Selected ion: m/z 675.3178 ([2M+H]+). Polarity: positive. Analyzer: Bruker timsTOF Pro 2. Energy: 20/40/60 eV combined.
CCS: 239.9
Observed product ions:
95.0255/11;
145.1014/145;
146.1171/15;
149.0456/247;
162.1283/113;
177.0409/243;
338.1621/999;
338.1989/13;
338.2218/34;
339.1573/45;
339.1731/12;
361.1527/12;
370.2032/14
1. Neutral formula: C18H19N5O2
2. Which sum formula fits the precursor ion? C36H39N10O4+
3. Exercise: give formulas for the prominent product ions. 338.1621 C18H20N5O2+, 177.0409 C7H5N4O2+, 162.1283 C11H16N+, 149.0456 C6H5N4O+, 145.1014 C11H13+
4. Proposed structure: Cc1ccccc1C1CCCN1C(=O)Cn1ncn2nccc2c1=O
